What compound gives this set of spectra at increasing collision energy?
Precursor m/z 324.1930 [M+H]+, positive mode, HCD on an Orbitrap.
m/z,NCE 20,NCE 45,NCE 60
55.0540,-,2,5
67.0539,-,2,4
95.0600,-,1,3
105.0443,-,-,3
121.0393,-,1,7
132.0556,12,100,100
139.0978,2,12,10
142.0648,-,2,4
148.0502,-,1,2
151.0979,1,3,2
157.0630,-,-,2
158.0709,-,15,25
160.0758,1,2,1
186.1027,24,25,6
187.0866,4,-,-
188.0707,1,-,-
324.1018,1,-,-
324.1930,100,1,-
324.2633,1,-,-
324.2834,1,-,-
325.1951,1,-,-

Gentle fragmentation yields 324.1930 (C17H22N7+) as the main ion, while stronger fragmentation makes 132.0556 (C7H6N3+) the main ion.
{"fragments": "186.1027 C11H12N3+, 158.0709 C9H8N3+, 139.0978 C6H11N4+, 132.0556 C7H6N3+", "formula": "C17H21N7", "smiles": "CN(C)c1cc(NC2CCN(c3cc(C#N)ccn3)CC2)ncn1", "name": "2-(4-{[6-(dimethylamino)pyrimidin-4-yl]amino}piperidin-1-yl)pyridine-4-carbonitrile"}
